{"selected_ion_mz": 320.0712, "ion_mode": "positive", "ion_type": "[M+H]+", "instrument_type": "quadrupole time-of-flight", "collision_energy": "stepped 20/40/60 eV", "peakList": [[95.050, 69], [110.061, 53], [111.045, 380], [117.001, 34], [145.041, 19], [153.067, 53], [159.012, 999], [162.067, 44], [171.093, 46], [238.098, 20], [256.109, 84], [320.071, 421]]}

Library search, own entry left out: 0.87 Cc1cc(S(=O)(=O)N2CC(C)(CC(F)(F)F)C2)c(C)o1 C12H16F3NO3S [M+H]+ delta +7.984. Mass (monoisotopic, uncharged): 319.0627. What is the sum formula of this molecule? C14H13N3O4S. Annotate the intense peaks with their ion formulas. 162.067 C8H8N3O+, 159.012 C6H7O3S+, 95.050 C6H7O+. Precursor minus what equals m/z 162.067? C6H6O3S. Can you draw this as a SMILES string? Cc1cc(S(=O)(=O)Nc2nnc(-c3ccccc3)o2)c(C)o1. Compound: 2,5-dimethyl-N-(5-phenyl-1,3,4-oxadiazol-2-yl)furan-3-sulfonamide.
